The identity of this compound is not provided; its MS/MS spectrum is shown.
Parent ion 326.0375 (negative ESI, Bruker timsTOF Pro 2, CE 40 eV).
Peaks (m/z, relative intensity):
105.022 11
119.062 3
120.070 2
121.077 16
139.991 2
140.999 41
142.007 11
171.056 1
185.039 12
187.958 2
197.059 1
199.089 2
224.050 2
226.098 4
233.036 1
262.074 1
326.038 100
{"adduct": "[M-H]-", "neutral_mass": "327.0444", "fragments": "185.039 C7H9N2O2S-; 142.007 C6H5ClNO-; 121.077 C7H9N2-; 119.062 C7H7N2-", "formula": "C13H14ClN3O3S", "rdbe": "8", "groups": "phenol; aniline nitrogen; sulfonamide; benzene ring; imidazole; aryl chloride", "smiles": "c1c(O)ccc(Cl)c1NS(=O)(=O)c1cnc2n1CCCC2"}
